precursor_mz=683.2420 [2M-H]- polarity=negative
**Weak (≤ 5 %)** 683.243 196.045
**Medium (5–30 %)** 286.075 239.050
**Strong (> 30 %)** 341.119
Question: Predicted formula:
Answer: C15H22N2O5S
Question: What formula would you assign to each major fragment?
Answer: 286.075 C12H16NO5S-; 196.045 C9H10NO2S-
Question: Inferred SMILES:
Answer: C=CCNS(=O)(=O)c1cccc(C(=O)NCC(C)(CO)CO)c1
Question: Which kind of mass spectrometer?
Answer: Bruker timsTOF Pro 2
Question: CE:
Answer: stepped 20/40/60 eV
Question: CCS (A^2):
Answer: 248.5
